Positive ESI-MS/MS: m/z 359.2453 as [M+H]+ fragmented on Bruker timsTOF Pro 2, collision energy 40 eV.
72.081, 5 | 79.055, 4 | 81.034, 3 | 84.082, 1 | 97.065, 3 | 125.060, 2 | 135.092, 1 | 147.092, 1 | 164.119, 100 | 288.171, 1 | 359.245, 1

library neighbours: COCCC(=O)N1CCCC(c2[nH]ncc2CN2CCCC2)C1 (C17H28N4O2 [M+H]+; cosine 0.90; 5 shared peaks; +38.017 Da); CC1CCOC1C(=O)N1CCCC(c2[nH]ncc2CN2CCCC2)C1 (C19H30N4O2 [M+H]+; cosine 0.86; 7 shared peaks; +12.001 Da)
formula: C20H30N4O2
rdbe: 8
smiles: C(c1cn[nH]c1C1CCCN(C(=O)C2CC3CCC2O3)C1)N1CCCC1
